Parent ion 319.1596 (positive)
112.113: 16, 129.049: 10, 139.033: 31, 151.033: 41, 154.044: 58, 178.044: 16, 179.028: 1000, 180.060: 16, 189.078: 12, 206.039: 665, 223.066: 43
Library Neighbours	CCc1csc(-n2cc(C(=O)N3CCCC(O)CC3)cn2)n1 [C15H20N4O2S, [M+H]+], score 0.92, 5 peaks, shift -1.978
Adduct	[M+H]+
Candidate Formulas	C16H22N4OS (+2.8 ppm), C10H24F2N4O3S (-4.4 ppm), C12H22N4O6 (-5.1 ppm); 33 CHNOPSFCl formulas within 10 ppm
Formula	C16H22N4OS
Fragments	223.066 C9H11N4OS+, 206.039 C9H8N3OS+
Smiles	CCc1csc(-n2cc(C(=O)N3C(C)CCCC3C)cn2)n1
Name	(2R,6S)-1-[1-(4-ethyl-1,3-thiazol-2-yl)-1H-pyrazole-4-carbonyl]-2,6-dimethylpiperidine
Instrument	Bruker timsTOF Pro 2
Collision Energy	40 eV
Ccs	181.7
